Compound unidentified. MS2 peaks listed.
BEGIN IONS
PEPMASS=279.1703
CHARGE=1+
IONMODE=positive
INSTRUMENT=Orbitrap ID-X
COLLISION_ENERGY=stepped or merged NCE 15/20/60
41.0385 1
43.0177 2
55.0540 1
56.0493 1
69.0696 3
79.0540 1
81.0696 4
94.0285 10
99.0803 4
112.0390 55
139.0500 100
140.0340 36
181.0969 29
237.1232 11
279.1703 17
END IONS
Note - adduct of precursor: [M+H]+. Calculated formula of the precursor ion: C15H23N2O3+. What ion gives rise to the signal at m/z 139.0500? C6H7N2O2+. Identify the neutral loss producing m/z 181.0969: C6H10O. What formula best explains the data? C15H22N2O3. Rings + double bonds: 6. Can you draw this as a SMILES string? CC(C)Oc1cccc(C(=O)NC2(C)CCOCC2)n1.
